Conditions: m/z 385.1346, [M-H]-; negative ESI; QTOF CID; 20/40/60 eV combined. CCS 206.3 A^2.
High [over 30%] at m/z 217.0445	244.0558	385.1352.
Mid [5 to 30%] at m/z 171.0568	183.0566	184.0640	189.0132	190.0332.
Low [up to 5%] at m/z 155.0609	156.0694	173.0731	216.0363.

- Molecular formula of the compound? C19H22N4O3S
- Functional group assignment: lactam; urea; benzene ring; thiazole
- Structure, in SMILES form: CC(NC(=O)Nc1nc(-c2ccc3c(c2)CCC(=O)N3)cs1)C1CCOC1
